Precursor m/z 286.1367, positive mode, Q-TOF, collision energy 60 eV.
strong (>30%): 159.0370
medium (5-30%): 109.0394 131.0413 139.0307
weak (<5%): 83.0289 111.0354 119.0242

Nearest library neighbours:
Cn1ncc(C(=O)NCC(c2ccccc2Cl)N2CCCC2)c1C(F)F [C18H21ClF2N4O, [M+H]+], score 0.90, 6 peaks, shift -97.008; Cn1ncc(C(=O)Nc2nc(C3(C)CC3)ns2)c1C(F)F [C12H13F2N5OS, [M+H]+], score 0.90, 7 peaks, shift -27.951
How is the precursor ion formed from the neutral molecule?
[M+H-CH3OH]+
Candidate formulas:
C14H21F2N3O3 (+1.7 ppm), C18H24NO2P (+3.7 ppm), C9H22ClF2N7O (+4.4 ppm), C14H21F6N (-6.9 ppm), C15H28NO2PS (-6.9 ppm); 31 CHNOPSFCl formulas within 10 ppm
Empirical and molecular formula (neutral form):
C14H21F2N3O3
Fragment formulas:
159.0370 C6H5F2N2O+, 139.0307 C6H4FN2O+, 131.0413 C5H5F2N2+, 109.0394 C5H5N2O+
Total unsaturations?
5
Structural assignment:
COC(=O)C(C)(C)C(C)(C)NC(=O)c1cnn(C)c1C(F)F
